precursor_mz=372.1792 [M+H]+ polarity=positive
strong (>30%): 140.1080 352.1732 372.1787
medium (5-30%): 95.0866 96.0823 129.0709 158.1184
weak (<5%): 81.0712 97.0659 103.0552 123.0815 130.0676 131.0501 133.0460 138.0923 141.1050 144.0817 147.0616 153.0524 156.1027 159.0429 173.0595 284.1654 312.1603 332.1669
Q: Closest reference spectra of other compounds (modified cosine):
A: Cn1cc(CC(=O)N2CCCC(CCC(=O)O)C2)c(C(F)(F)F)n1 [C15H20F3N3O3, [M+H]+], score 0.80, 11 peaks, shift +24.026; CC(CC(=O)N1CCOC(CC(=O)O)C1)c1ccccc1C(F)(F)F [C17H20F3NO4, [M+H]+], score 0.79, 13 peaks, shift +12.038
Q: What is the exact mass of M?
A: 371.1708
Q: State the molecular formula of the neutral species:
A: C19H24F3NO3
Q: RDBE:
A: 7
Q: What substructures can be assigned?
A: carboxylic acid, amide, benzene ring, piperidine, trifluoromethyl
Q: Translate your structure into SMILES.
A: CC(CC(=O)N1CCCC(CCC(=O)O)C1)c1ccccc1C(F)(F)F
Q: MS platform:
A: Bruker timsTOF Pro 2
Q: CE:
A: stepped 20/40/60 eV
Q: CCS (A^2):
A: 178.1
